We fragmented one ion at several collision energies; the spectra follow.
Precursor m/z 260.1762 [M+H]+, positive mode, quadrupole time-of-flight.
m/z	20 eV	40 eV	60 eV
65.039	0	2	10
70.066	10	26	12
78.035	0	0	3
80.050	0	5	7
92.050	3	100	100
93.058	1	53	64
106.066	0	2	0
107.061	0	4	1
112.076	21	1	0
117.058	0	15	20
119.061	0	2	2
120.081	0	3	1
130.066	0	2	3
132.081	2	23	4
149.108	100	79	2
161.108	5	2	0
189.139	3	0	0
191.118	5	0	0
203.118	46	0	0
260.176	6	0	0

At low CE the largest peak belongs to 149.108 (C9H13N2+); by high CE, 92.050 (C6H6N+) is largest.
Question: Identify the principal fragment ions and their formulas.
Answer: 203.118 C12H15N2O+; 149.108 C9H13N2+; 132.081 C9H10N+; 117.058 C8H7N+; 112.076 C6H10NO+; 93.058 C6H7N+; 92.050 C6H6N+; 70.066 C4H8N+
Question: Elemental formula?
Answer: C15H21N3O
Question: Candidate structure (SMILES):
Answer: O=C(CCNC1CC1)N(Cc1ccccn1)C1CC1
